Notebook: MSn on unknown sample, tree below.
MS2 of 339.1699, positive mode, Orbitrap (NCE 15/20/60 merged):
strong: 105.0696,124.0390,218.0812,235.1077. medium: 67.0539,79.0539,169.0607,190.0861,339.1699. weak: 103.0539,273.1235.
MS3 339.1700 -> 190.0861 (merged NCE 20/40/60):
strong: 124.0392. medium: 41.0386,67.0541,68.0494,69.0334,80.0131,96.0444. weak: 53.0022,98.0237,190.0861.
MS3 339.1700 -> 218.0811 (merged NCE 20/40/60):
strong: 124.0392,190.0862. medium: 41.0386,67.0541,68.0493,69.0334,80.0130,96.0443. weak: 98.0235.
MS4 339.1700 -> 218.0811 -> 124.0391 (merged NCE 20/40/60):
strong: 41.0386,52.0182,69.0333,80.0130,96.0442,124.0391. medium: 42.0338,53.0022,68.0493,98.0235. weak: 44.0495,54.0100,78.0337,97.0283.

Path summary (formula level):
C20H23N2O3+ -(C9H11NO)-> C11H12NO2+
C20H23N2O3+ -(C8H11N)-> C12H12NO3+ -(C6H6O)-> C6H6NO2+
1. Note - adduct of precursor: [M+H]+
2. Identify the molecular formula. C20H22N2O3
3. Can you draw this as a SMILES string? CC(NC(=O)C(C)N1C(=O)C2C3C=CC(C3)C2C1=O)c1ccccc1
